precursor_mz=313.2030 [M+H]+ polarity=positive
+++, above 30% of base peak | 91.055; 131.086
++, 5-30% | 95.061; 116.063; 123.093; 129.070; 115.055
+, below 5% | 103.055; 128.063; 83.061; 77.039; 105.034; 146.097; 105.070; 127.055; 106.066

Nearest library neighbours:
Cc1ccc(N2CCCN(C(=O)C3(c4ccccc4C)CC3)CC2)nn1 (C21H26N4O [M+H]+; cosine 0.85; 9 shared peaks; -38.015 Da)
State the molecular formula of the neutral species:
C18H24N4O
functional_groups:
urea; benzene ring; pyrrolidine; pyrazole
SMILES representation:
Cc1cc(CC(C)NC(=O)N2CCCC2c2ccccc2)n[nH]1
Instrument:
Bruker timsTOF Pro 2
Collision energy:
60 eV
CCS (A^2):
175.0
